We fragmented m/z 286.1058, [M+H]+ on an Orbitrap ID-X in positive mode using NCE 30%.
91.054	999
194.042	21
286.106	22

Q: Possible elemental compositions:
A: C11H15F4NO3 (-1.0 ppm), C11H16ClN5O2 (-2.6 ppm), C9H20NO7P (+2.8 ppm), C14H14F3NO2 (+3.0 ppm), C8H16FN3O7 (+4.5 ppm); 17 CHNOPSFCl formulas within 5 ppm
Q: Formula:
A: C14H14F3NO2
Q: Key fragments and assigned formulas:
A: 91.054 C7H7+
Q: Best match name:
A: 3-Benzyl-5-(trifluoromethyl)-3-azabicyclo[3.1.0]hexane-1-carboxylic acid
Q: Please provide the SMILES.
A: c1ccc(CN2CC3(C(=O)O)CC3(C(F)(F)F)C2)cc1
